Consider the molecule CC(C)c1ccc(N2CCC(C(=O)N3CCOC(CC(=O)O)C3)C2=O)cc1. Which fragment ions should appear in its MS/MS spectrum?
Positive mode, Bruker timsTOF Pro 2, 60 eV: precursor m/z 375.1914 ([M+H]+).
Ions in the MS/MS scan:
| m/z | intensidade |
| :--- | :--- |
| 188.071 | 1.00 |
| 160.076 | 0.79 |
| 132.082 | 0.64 |
| 146.097 | 0.41 |
| 118.065 | 0.41 |
| 132.045 | 0.33 |
| 110.060 | 0.32 |
| 82.066 | 0.30 |
